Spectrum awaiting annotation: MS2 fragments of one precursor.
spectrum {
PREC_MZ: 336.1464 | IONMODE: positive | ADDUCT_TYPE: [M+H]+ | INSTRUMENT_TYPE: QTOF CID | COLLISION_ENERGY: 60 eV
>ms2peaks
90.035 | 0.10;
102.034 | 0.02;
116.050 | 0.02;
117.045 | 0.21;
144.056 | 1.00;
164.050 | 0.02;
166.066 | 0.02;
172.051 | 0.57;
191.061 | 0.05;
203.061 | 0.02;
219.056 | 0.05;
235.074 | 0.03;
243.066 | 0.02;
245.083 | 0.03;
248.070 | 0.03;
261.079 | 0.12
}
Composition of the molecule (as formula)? C18H17N5O2
Can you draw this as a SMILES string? CN(C)C(=O)c1cccc(NC(=O)c2cccc(-c3ncn[nH]3)c2)c1
